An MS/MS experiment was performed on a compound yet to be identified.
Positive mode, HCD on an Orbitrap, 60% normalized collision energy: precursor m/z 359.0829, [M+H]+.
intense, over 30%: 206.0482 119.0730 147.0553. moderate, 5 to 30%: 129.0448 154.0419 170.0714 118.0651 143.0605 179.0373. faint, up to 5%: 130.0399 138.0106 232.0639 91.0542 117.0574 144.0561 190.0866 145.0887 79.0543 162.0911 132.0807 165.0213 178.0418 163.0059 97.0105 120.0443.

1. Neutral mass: 358.0752
2. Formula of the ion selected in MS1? C18H17Cl2N4+
3. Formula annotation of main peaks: 206.0482 C10H9ClN3+; 179.0373 C9H8ClN2+; 170.0714 C10H8N3+; 154.0419 C8H9ClN+; 143.0605 C9H7N2+; 129.0448 C8H5N2+; 119.0730 C8H9N+; 118.0651 C8H8N+
4. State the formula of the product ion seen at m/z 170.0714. C10H8N3+
5. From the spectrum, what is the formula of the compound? C18H16Cl2N4
6. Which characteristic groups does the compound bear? aniline nitrogen; benzene ring; piperazine; aryl chloride
7. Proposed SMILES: Clc1ccc(N2CCN(c3nc4ccccc4nc3Cl)CC2)cc1
8. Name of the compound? 2-chloro-3-[4-(4-chlorophenyl)-1-piperazinyl]quinoxaline
